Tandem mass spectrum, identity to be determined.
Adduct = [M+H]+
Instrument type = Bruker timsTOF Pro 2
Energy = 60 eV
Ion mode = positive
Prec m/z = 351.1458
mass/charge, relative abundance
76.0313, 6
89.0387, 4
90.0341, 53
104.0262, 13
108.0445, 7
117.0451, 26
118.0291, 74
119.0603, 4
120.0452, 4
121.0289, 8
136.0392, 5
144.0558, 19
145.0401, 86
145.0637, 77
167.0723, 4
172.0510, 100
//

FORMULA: C19H18N4O3
SMILES: CC(C)OC(=O)c1ccc(NC(=O)c2ccc(-n3cncn3)cc2)cc1
